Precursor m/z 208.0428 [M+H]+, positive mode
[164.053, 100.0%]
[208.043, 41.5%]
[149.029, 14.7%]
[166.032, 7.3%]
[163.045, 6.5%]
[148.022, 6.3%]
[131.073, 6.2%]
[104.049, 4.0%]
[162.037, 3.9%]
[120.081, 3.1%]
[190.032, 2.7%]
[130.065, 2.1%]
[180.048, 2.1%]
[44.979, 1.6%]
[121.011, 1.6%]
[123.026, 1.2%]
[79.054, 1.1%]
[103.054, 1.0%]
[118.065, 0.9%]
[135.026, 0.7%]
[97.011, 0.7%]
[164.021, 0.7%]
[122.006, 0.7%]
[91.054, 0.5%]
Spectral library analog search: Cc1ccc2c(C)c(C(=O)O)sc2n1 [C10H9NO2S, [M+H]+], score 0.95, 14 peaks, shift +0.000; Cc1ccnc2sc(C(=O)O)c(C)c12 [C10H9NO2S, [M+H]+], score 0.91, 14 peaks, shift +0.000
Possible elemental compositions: C4H8F3NO5 (+0.3 ppm), C10H9NO2S (+0.6 ppm), C8H3F2N5 (-0.6 ppm), C5H10ClN5S (+4.7 ppm), C7H10FNO3S (-4.9 ppm)
Which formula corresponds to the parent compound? C10H9NO2S
Formula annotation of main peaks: 166.032 C8H8NOS+; 164.053 C9H10NS+; 163.045 C9H9NS+; 162.037 C9H8NS+; 149.029 C8H7NS+; 148.022 C8H6NS+
Name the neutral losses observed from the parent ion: CO2 (carbon dioxide) to 164.053, CH2O2 (formic acid (or H2O + CO)) to 162.037
Structure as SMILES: Cc1cc(C)c2cc(C(=O)O)sc2n1
Proper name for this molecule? 4,6-dimethylthieno[2,3-b]pyridine-2-carboxylic acid
Which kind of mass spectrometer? Orbitrap ID-X
Which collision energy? NCE 45%
